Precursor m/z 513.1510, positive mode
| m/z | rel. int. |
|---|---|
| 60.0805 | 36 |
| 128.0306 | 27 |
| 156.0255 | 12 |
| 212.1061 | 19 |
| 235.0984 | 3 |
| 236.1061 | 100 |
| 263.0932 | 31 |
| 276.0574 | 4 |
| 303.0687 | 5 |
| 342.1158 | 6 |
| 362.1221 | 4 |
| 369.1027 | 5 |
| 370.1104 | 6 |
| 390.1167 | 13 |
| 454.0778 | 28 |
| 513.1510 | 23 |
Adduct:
[M+H]+
What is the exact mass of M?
512.1442
Formula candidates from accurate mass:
C24H22F2N6O3S (-1.0 ppm), C18H33Cl2F3N4OS2 (+2.4 ppm), C24H25ClF4N4S (+2.5 ppm), C16H31Cl2FN4O9 (-2.9 ppm); 252 CHNOPSFCl formulas within 5 ppm
Composition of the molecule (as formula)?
C24H22F2N6O3S
Annotate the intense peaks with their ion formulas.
454.0778 C21H14F2N5O3S+, 390.1167 C21H14F2N5O+, 370.1104 C21H13FN5O+, 263.0932 C15H11N4O+, 156.0255 C7H4F2NO+, 128.0306 C6H4F2N+, 60.0805 C3H10N+
Which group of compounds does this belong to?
Carbonyl compounds
Assigned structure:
CCN(C)S(=O)(=O)Nc1ccc(F)c(C(=O)c2c[nH]c3ncc(-c4cnc(C5CC5)nc4)cc23)c1F
MS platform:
Orbitrap ID-X
CE:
stepped or merged NCE 15/20/60
